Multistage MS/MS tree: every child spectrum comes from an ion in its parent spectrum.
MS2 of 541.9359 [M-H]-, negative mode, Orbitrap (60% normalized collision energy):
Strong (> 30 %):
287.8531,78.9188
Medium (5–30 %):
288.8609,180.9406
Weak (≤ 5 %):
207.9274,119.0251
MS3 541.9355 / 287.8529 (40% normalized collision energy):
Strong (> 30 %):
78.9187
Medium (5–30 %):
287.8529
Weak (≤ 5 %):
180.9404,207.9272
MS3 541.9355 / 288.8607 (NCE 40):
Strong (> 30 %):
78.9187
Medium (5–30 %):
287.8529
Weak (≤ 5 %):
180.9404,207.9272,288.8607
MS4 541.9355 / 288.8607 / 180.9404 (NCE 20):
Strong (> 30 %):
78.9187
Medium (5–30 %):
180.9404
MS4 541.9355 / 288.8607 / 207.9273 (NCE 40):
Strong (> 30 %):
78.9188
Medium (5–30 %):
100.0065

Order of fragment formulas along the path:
C22H14Br2N3O4-, minus C15H11NO3 gives C7H3Br2N2O-, minus BrH2 gives C7HBrN2O-
Neutral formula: C22H15Br2N3O4
Please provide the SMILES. O=C(NCc1ccc(Oc2ccccc2)cc1)c1nc(-c2cc(Br)c(O)c(Br)c2)no1
